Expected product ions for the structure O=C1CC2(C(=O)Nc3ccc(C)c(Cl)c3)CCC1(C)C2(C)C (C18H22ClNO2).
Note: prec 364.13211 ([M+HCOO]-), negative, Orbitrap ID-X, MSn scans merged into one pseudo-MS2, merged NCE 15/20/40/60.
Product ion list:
109.06586	5	C7H9O-
111.08151	5	C7H11O-
140.02703	77	C7H7ClN-
149.06049	3	C9H9O2-
149.09690	11	C10H13O-
151.11261	39	C10H15O-
177.09184	7	C11H13O2-
318.12642	100	C18H21ClNO2-
